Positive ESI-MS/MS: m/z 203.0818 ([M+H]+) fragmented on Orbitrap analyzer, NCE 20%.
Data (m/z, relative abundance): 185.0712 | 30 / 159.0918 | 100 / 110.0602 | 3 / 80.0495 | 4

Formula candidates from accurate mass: C11H10N2O2 (+1.5 ppm), C6H13F3N2S (-3.1 ppm), C8H11FN2O3 (-4.2 ppm), C8H14ClF3 (+4.5 ppm). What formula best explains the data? C11H10N2O2. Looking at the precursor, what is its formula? C11H11N2O2+. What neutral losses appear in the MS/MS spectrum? H2O (water) to 185.0712, CO2 (carbon dioxide) to 159.0918. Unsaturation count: 8. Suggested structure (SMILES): O=C(O)c1cccn1Cc1ccccn1.
